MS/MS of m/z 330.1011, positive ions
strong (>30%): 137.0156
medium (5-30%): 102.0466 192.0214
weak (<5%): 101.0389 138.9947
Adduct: [M+H]+
Candidate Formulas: C10H15F4N5OS (+1.5 ppm), C17H16ClN3O2 (+2.2 ppm), C12H17Cl2N7 (+4.8 ppm); 61 CHNOPSFCl formulas within 10 ppm
Formula: C17H16ClN3O2
Precursor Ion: C17H17ClN3O2+
Fragments: 192.0214 C10H7ClNO+
Name: 1-{[5-(3-chlorophenyl)-1,3-oxazol-2-yl]methyl}-4,5,6,7-tetrahydro-1H-indazol-6-ol
Smiles: OC1CCc2cnn(Cc3ncc(-c4cccc(Cl)c4)o3)c2C1
Instrument: Bruker timsTOF Pro 2
Collision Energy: 40 eV
Ccs: 183.5
